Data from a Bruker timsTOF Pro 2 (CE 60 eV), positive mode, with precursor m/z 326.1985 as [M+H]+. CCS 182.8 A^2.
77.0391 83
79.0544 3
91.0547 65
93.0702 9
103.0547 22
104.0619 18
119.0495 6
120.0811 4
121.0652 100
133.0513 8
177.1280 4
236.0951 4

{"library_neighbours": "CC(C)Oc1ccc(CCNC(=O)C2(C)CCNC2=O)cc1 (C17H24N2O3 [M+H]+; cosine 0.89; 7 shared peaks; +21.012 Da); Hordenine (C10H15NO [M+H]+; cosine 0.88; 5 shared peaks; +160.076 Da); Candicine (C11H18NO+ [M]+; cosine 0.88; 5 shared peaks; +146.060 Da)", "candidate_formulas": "C16H28N3O2P (-2.1 ppm), C18H23N5O (+3.0 ppm), C17H27NO5 (+7.1 ppm), C15H27N5OS (-7.4 ppm); 20 CHNOPSFCl formulas within 10 ppm", "formula": "C18H23N5O", "fragments": "133.0513 C6H5N4+; 121.0652 C8H9O+; 119.0495 C8H7O+; 104.0619 C8H8+; 103.0547 C8H7+; 93.0702 C7H9+; 91.0547 C7H7+; 77.0391 C6H5+", "groups": "benzene ring, pyrazole, pyrimidine", "smiles": "Cn1ncc2c(NCc3cccc(COC(C)(C)C)c3)ncnc21"}
